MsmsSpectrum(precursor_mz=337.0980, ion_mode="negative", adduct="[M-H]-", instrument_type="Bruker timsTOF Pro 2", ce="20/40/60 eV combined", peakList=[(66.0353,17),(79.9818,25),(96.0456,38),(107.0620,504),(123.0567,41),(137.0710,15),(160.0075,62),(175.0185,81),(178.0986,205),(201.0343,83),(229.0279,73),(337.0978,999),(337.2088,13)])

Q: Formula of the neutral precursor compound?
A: C14H18N4O4S
Q: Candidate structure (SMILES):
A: Cc1cccc(NC(=O)C(C)NS(=O)(=O)c2c(C)noc2C)n1
